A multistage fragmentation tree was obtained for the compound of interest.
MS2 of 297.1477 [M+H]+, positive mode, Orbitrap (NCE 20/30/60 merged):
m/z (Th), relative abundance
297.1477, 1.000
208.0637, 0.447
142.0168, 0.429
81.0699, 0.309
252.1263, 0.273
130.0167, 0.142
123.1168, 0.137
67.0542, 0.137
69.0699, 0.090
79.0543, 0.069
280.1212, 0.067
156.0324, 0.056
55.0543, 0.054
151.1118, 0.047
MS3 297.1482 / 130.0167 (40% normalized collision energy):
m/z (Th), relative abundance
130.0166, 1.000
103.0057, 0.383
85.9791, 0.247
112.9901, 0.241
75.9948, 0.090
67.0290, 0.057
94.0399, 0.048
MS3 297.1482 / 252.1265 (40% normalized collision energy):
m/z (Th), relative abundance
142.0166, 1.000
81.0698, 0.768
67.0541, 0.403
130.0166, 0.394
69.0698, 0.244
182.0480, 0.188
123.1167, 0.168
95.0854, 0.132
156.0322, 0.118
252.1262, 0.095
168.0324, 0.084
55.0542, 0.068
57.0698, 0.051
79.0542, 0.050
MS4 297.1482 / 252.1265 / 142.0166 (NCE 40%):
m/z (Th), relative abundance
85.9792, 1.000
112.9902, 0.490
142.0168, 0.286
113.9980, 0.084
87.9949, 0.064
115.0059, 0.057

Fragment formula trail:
C14H22ClN4O+, minus C10H17NO gives C4H5ClN3+
C14H22ClN4O+, minus CH3NO gives C13H19ClN3+, minus C8H14 gives C5H5ClN3+
1. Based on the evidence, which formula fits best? C14H21ClN4O
2. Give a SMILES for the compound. CC(C)(CC1CCCN(c2ncncc2Cl)C1)C(N)=O
3. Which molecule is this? 3-[1-(5-chloropyrimidin-4-yl)piperidin-3-yl]-2,2-dimethylpropanamide
